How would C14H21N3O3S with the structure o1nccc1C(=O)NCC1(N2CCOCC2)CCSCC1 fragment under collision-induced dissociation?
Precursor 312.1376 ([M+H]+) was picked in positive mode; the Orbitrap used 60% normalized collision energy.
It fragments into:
113.042 100 C6H9S+
88.075 86 C4H10NO+
79.054 68
85.010 14 C4H5S+
70.065 14 C4H8N+
96.008 6 C4H2NO2+
67.054 6
95.049 4 C6H7O+
122.060 3 C7H8NO+
125.034 3 C5H5N2O2+
44.049 2 C2H6N+
105.044 2 C6H5N2+
